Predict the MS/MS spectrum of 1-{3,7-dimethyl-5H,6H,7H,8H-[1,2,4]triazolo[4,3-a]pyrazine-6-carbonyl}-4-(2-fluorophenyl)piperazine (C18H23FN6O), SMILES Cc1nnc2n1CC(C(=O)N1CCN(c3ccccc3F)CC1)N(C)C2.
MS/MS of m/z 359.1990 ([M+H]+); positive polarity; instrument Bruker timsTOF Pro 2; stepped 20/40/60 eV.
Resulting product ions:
- m/z:82.0658 i:4 label:C5H8N+
- m/z:84.0564 i:4 label:C3H6N3+
- m/z:110.0719 i:10
- m/z:138.0720 i:5 label:C8H9FN+
- m/z:151.0984 i:79
- m/z:179.0948 i:4 label:C8H11N4O+
- m/z:181.1142 i:5 label:C10H14FN2+
- m/z:359.1997 i:100 label:C18H24FN6O+
